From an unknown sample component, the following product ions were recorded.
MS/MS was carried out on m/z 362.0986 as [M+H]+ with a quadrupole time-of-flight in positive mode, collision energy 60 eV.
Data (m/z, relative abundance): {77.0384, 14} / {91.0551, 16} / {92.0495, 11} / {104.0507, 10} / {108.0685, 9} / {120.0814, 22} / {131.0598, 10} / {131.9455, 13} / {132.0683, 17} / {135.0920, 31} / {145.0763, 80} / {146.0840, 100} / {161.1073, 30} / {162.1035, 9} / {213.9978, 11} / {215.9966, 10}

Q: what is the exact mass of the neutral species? 361.0902. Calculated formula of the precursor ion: C16H21BrN5+. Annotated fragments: 146.0840 C9H10N2+; 145.0763 C9H9N2+; 135.0920 C8H11N2+. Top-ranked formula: C16H20BrN5. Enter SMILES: Cc1nccc(C2CCCN(c3nc(C)nc(C)c3Br)C2)n1.
